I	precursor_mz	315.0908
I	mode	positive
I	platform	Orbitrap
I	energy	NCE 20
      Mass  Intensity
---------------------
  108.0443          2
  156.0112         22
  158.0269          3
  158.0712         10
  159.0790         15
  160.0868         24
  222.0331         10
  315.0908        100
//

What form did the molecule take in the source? [M+H]+
Candidate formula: C15H14N4O2S
To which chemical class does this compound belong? Azoles / Pyrazoles
Structure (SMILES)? c1cnn(-c2ccccc2)c1NS(=O)(=O)c1ccc(N)cc1
Name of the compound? sulfaphenazole
